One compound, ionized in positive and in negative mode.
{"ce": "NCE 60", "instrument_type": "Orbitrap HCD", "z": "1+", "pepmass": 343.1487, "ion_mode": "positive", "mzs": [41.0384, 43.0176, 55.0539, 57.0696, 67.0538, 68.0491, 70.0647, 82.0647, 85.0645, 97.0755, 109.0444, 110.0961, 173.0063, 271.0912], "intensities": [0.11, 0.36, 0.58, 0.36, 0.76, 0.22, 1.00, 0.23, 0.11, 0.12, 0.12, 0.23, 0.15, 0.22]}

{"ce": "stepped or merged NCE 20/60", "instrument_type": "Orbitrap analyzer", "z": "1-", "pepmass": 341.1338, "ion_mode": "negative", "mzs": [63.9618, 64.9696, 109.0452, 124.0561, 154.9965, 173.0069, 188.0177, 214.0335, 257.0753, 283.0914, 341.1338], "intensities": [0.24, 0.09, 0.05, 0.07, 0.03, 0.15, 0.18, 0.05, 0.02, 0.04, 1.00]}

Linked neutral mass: 342.1414 from 343.1487 as [M+H]+; 342.1411 from 341.1338 as [M-H]-
Q: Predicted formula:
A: C16H23FN2O3S
Q: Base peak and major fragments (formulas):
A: from the [M+H]+ precursor, 70.0647 C4H8N+, 67.0538 C5H7+, 57.0696 C4H9+, 55.0539 C4H7+, 43.0176 C2H3O+
Q: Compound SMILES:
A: C1CC(NS(=O)(=O)c2ccc(F)cc2C)CN1C1CCOCC1
